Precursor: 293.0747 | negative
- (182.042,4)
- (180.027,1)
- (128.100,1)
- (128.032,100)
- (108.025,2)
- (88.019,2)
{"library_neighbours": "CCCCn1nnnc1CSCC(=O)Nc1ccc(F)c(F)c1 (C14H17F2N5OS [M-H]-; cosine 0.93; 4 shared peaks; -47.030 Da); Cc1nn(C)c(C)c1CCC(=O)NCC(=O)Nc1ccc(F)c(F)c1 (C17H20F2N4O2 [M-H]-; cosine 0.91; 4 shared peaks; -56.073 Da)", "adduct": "[M-H]-", "neutral_mass": "294.0816", "candidate_formulas": "C14H12F2N2O3 (+1.3 ppm), C9H10N8O4 (-1.8 ppm), C10H16F5O2P (+4.0 ppm), C14H15FN2O2S (-6.3 ppm), C6H17ClF2N6OS (-7.3 ppm); 51 CHNOPSFCl formulas within 10 ppm", "formula": "C14H12F2N2O3", "fragments": "182.042 C9H6F2NO-, 128.032 C6H4F2N-", "smiles": "O=C(CCNC(=O)c1ccco1)Nc1ccc(F)c(F)c1", "instrument": "Bruker timsTOF Pro 2", "collision_energy": "40 eV", "ccs": "163.7"}
